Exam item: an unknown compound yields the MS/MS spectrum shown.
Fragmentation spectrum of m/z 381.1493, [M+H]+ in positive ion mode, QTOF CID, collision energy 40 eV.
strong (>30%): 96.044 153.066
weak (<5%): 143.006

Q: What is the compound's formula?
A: C18H22ClFN4O2
Q: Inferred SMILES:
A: Cn1cc(CN(Cc2ccc(F)cc2Cl)C2CCNC2)c(=O)n(C)c1=O
